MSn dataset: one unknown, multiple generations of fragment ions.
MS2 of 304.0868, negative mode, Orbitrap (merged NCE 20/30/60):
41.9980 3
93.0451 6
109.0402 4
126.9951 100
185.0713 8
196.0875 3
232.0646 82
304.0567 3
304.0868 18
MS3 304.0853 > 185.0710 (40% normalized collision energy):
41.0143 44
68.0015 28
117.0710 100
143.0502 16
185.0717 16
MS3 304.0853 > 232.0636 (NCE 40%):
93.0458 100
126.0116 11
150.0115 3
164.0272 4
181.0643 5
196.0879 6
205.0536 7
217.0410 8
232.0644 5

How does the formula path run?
C15H15ClN3O2- -(C3H4O2)-> C12H11ClN3-
ADDUCT	[M-H]-
FORMULA	C15H16ClN3O2
SMILES	Cc1cc(CNC(=O)C(C)Oc2cccc(Cl)c2)ncn1
